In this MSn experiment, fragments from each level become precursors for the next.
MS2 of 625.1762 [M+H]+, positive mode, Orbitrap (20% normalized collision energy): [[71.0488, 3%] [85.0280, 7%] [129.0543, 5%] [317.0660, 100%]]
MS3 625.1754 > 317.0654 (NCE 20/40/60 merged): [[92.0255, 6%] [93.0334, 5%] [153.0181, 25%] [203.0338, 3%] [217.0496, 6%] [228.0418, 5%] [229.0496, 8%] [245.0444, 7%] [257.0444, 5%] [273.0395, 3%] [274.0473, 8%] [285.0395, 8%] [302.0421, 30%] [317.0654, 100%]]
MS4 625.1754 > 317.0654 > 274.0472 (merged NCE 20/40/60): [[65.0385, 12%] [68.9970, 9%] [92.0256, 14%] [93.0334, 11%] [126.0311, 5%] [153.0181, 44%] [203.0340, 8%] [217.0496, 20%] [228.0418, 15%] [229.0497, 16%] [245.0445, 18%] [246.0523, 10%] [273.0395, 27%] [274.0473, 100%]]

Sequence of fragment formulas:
C28H33O16+ -(C12H20O9)-> C16H13O7+ -(C2H3O)-> C14H10O6+
formula: C28H32O16
class: Flavonoid glycosides
np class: Shikimates and Phenylpropanoids / Flavonoids
smiles: COc1cc(-c2oc3cc(O)cc(O)c3c(=O)c2OC2OC(COC3OC(C)C(O)C(O)C3O)C(O)C(O)C2O)ccc1O
